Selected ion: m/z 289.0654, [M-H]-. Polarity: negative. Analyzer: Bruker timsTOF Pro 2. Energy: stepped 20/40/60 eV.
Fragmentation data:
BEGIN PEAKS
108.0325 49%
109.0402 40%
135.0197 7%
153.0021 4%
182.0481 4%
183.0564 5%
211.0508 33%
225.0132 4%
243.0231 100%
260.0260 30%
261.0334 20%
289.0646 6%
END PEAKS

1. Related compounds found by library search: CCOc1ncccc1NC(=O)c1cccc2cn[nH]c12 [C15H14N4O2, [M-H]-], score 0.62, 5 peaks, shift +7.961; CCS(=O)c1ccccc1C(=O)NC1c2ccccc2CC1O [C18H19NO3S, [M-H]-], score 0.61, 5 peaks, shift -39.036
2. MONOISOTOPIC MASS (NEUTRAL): 290.0725
3. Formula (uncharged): C14H14N2O3S
4. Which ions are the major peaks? 243.0231 C12H7N2O2S-; 109.0402 C5H5N2O-; 108.0325 C5H4N2O-
5. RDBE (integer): 9
6. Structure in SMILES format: CCS(=O)c1ccccc1C(=O)Nc1ncccc1O
